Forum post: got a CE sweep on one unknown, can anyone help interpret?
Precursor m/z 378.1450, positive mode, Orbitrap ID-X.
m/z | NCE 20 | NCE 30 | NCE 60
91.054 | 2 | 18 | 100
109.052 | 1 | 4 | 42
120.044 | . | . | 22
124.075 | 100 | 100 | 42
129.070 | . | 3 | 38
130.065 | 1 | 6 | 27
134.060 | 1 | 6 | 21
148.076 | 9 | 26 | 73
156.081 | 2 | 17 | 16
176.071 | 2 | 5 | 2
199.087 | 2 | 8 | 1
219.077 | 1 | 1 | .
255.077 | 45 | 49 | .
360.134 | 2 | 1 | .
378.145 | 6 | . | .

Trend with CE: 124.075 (C7H10NO+) dominant early, 91.054 (C7H7+) dominant late.
1. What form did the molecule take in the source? [M+H]+
2. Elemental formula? C21H19N3O4
3. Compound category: Organic acids and derivatives > Carboxylic acids and derivatives > Amino acids, peptides, and analogues
4. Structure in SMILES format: CN1C(=O)C(NC(=O)c2cc(Cc3ccccc3)on2)COc2ccccc21
